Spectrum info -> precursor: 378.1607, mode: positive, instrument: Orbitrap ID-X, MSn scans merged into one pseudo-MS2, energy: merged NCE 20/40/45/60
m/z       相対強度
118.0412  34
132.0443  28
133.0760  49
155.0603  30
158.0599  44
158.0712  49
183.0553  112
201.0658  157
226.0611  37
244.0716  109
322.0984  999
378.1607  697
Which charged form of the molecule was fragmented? [M+H]+. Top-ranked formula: C22H20FN3O2. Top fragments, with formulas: 322.0984 C18H13FN3O2+; 226.0611 C12H8N3O2+. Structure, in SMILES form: C(C)(C)Cn1c(-c2ccc(F)cc2)nc2c(c(=O)c3ccccc3n2C)c1=O.
